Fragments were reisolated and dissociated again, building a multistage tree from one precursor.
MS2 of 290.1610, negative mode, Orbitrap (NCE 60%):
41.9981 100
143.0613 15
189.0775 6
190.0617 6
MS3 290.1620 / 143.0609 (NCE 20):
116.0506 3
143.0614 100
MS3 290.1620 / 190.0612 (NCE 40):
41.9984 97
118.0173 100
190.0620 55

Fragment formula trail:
C14H20N5O2-, minus C5H12N2 gives C9H8N3O2-
Adduct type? [M-H]-. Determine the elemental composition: C14H21N5O2. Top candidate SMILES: CN(C)C(=O)c1cc(NC(=O)N2CC(N(C)C)C2)ccn1.
